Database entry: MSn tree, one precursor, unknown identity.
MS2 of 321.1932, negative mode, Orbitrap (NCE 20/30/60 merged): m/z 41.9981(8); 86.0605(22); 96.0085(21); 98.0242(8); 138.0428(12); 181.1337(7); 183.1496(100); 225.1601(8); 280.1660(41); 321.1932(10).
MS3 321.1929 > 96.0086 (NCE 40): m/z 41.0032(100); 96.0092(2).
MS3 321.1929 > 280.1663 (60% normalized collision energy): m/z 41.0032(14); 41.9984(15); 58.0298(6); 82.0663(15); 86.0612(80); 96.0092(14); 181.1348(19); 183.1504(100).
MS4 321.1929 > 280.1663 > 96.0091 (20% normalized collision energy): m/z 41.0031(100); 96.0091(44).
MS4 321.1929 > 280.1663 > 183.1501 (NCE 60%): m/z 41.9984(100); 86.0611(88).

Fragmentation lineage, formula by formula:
C16H25N4O3- -(C2H3N)-> C14H22N3O3- -(C4H3NO2)-> C10H19N2O-
adduct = [M-H]-
formula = C16H26N4O3
smiles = O=C(NCC1CCCN(C(=O)Nc2c(C)noc2C)C1)C(C)C
